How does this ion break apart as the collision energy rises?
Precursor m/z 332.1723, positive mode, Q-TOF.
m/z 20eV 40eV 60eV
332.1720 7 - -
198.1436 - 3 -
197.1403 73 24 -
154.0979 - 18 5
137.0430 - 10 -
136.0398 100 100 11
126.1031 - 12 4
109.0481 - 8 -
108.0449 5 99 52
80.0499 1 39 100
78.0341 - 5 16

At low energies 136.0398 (C7H6NO2+) dominates the spectrum; 80.0499 (C5H6N+) does so at high energies.
adduct	[M+H]+
fragments	197.1403 C9H17N4O+; 154.0979 C7H12N3O+; 136.0398 C7H6NO2+; 126.1031 C6H12N3+; 108.0449 C6H6NO+; 80.0499 C5H6N+; 78.0341 C5H4N+
formula	C16H21N5O3
smiles	C1COC(c2nc(CCC)n[nH]2)CN1C(=O)Cn1ccccc1=O
